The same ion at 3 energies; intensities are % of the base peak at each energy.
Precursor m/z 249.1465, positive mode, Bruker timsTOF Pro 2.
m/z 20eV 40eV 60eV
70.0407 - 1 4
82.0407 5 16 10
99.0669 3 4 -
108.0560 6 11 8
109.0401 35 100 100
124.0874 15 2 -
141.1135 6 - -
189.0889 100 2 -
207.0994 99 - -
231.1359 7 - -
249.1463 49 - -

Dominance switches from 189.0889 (C8H9N6+) to 109.0401 (C5H5N2O+) across the collision energy range.
PRECURSOR_TYPE: [M+H]+
Which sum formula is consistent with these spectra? C11H16N6O
Structure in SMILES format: Cc1cc(C(=O)NCc2ncnn2C(C)C)[nH]n1
Library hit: 3-methyl-N-{[1-(propan-2-yl)-1H-1,2,4-triazol-5-yl]methyl}-1H-pyrazole-5-carboxamide
